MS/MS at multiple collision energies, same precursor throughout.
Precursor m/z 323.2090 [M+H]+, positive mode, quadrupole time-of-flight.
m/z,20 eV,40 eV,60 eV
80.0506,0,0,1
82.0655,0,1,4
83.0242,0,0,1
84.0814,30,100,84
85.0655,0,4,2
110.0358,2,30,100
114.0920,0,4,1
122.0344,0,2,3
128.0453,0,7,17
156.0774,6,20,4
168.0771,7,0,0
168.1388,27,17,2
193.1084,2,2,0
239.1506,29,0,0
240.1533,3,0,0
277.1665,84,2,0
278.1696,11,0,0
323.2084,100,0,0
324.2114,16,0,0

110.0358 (C4H4N3O+) becomes the base peak at high energy, while 323.2084 (C16H27N4O3+) holds that role at low energy.
Q: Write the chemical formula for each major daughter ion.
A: 277.1665 C14H21N4O2+, 239.1506 C11H19N4O2+, 168.1388 C10H18NO+, 156.0774 C6H10N3O2+, 128.0453 C4H6N3O2+, 110.0358 C4H4N3O+, 84.0814 C5H10N+
Q: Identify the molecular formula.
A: C16H26N4O3
Q: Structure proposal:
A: CCCCC(=O)N1CCC(n2[nH]cc(C(=O)OCC)c2=N)CC1
